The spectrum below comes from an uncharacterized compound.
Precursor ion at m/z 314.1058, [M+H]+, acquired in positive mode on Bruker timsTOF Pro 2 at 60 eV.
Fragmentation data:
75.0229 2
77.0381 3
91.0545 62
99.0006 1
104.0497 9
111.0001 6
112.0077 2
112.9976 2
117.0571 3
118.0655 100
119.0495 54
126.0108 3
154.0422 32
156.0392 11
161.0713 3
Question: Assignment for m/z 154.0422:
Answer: C8H9ClN+
Question: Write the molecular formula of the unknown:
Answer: C17H16ClN3O
Question: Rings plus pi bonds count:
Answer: 11
Question: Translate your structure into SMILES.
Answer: c1cc(Cl)ccc1NC(C)c1nnc(-c2cccc(C)c2)o1
